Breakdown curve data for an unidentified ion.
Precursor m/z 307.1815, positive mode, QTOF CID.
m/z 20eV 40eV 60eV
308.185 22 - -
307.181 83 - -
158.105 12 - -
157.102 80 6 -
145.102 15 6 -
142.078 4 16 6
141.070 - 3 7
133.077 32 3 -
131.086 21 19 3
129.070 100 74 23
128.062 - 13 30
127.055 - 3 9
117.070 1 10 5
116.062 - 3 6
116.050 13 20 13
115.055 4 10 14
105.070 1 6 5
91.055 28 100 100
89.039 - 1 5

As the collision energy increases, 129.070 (C10H9+) gives way to 91.055 (C7H7+) as the dominant ion.
Q: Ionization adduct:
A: [M+H]+
Q: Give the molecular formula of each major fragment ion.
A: 157.102 C12H13+; 145.102 C11H13+; 142.078 C11H10+; 133.077 C8H9N2+; 131.086 C10H11+; 129.070 C10H9+; 128.062 C10H8+; 116.050 C8H6N+
Q: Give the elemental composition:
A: C20H22N2O
Q: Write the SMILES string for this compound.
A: N#Cc1ccc(CNCC2(c3ccccc3)CCOCC2)cc1
Q: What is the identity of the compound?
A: 4-({[(4-phenyloxan-4-yl)methyl]amino}methyl)benzonitrile
